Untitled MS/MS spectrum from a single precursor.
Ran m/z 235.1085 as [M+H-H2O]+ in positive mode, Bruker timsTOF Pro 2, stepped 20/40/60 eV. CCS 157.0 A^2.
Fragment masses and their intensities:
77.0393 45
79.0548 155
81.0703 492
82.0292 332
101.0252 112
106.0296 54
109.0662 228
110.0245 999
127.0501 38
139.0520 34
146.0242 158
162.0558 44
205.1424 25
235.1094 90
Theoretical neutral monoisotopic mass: 252.1110
m/z 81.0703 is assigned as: C6H9+
Molecular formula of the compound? C12H16N2O4
Functional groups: carboxylic acid, amide
Which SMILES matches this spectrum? Cc1ncoc1C(=O)NCC(CC1CC1)C(=O)O
